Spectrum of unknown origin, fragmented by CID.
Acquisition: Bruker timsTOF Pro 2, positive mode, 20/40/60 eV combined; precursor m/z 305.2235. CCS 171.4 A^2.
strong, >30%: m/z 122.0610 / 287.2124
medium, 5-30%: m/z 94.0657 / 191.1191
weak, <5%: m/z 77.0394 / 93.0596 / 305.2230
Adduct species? [M+H]+. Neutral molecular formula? C18H28N2O2. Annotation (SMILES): Cc1ccn(C)c1C(=O)N1CCCC1C1CCCCC1(C)O.
